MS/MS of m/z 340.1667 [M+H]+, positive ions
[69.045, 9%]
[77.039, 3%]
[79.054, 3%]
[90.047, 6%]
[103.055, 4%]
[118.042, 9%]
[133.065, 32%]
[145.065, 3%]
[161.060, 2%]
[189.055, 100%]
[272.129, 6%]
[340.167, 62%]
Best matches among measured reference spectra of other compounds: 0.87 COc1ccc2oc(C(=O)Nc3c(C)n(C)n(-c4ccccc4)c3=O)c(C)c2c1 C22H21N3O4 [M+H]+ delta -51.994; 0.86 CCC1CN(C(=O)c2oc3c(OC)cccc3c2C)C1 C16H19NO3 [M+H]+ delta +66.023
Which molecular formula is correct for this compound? C19H21N3O3
Candidate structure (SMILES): COc1ccc2oc(C(=O)NC3CCCC3n3ccnc3)c(C)c2c1
Structure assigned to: N-[2-(1H-imidazol-1-yl)cyclopentyl]-5-methoxy-3-methyl-1-benzofuran-2-carboxamide
Instrument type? Bruker timsTOF Pro 2
Which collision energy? stepped 20/40/60 eV
Collision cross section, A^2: 187.0
